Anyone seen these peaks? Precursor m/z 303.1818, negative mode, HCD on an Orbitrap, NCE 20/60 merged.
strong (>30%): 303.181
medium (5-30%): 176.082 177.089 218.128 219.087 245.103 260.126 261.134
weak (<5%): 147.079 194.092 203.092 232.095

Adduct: [M-H]-
Formula: C16H24N4O2
Fragments: 261.134 C13H17N4O2-, 260.126 C13H16N4O2-, 245.103 C12H13N4O2-, 219.087 C10H11N4O2-
Rdbe: 7
Class: Purines and purine derivatives
Smiles: CCCn1c(=O)n(CCC)c(=O)c2[nH]c(C3CCCC3)nc21
Name: 1,3-dipropyl-8-cyclopentylxanthine [dpcpx]
